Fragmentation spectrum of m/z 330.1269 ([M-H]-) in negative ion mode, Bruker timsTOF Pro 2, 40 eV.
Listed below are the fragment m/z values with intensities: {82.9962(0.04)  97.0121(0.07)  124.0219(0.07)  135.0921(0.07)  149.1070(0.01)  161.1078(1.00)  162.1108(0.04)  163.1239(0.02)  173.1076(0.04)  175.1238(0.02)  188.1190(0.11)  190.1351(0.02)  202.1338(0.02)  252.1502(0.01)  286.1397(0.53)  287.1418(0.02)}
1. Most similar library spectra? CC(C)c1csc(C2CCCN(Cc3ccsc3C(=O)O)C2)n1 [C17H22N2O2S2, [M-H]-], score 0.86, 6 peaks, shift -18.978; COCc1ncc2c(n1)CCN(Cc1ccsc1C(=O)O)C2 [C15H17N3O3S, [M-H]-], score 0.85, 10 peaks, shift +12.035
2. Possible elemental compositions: C10H24ClFN5O2P (+0.5 ppm), C8H20F2N7O3P (+2.6 ppm), C17H21N3O2S (-3.8 ppm), C17H21ClF3N (+8.2 ppm); 54 CHNOPSFCl formulas within 10 ppm
3. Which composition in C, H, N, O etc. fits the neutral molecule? C17H21N3O2S
4. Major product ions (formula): 286.1397 C16H20N3S-, 188.1190 C11H14N3-, 161.1078 C10H13N2-, 124.0219 C6H6NS-, 97.0121 C5H5S-
5. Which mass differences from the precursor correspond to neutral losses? CO2 (carbon dioxide) to 286.1397
6. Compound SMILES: CC(C)(C)c1ncc2c(n1)CCN(Cc1csc(C(=O)O)c1)C2
